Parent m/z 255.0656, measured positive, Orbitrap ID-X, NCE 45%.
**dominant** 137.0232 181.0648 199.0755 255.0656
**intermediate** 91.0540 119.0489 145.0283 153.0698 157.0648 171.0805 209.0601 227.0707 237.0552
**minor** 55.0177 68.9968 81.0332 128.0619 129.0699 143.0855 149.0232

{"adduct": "[M+H]+", "precursor_ion": "C15H11O4+", "formula": "C15H10O4", "rdbe": "11", "np_class": "Shikimates and Phenylpropanoids / Flavonoids", "name": "Hispidol", "smiles": "Oc1ccc2c(c1)OC(=Cc1ccc(O)cc1)C2=O", "reported_from": "Retama raetam, Glycine max"}
